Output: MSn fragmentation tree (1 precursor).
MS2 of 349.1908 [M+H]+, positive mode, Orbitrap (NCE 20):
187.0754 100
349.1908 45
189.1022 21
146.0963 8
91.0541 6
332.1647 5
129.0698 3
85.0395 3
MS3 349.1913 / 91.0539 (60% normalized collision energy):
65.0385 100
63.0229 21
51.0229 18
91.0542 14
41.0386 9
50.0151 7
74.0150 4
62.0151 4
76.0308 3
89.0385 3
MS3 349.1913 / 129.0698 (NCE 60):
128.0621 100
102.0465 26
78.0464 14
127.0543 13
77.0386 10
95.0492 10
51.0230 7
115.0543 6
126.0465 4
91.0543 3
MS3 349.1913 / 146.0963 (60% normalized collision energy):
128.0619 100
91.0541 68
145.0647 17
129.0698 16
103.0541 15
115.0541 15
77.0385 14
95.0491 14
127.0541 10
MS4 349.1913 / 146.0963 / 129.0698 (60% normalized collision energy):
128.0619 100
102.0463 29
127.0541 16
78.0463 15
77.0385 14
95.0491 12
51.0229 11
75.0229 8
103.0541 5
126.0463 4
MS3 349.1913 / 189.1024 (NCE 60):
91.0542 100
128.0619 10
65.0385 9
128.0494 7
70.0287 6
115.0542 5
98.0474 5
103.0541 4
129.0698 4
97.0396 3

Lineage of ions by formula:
C22H25N2O2+, minus C15H18N2O2 gives C7H7+
C22H25N2O2+, minus C12H16N2O2 gives C10H9+
C22H25N2O2+, minus C12H13NO2 gives C10H12N+, minus H3N gives C10H9+
C22H25N2O2+, minus C11H12O gives C11H13N2O+
{"formula": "C22H24N2O2", "smiles": "Cc1ccc(C)c2c(C)c(C(=O)N3CC(N)C(c4ccccc4)C3)oc12"}
